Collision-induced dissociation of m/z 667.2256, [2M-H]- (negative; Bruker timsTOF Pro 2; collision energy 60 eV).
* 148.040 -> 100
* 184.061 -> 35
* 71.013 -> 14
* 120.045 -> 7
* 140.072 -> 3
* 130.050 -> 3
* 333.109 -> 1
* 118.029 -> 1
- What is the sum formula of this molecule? C16H18N2O6
- Give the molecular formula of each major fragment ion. 184.061 C8H10NO4-; 148.040 C8H6NO2-; 120.045 C7H6NO-; 71.013 C3H3O2-
- Structure, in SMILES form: O=C(O)C1COCCN1C(=O)CCN1C(=O)COc2ccccc21
- Name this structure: 4-[3-(3-oxo-3,4-dihydro-2H-1,4-benzoxazin-4-yl)propanoyl]morpholine-3-carboxylic acid
